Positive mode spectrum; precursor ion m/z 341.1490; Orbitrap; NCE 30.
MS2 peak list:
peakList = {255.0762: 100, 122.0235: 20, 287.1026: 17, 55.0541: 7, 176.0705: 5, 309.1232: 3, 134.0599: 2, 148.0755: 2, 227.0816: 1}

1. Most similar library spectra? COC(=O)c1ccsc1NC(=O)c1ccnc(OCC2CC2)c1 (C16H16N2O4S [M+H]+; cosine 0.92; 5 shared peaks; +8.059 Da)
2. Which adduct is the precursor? [M+H]+
3. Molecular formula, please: C19H20N2O4
4. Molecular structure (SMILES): COC(=O)c1ccccc1N(C)C(=O)c1ccnc(OCC2CC2)c1
